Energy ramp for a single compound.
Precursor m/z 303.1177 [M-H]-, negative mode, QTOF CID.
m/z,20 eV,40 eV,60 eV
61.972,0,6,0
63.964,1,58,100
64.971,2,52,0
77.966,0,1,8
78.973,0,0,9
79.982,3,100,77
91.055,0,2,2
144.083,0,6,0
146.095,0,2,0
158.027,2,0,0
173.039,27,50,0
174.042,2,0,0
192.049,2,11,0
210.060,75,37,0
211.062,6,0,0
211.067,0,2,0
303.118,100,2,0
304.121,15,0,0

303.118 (C16H19N2O2S-) is most intense at low collision energy but is overtaken by 63.964 (O2S-) at high collision energy.
{"fragments": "210.060 C10H12NO2S-; 192.049 C10H10NOS-; 173.039 C6H9N2O2S-; 79.982 H2NO2S-; 64.971 HO2S-; 63.964 O2S-", "formula": "C16H20N2O2S", "smiles": "N#CC1CCC(S(=O)(=O)NC2CCCc3ccccc32)C1"}
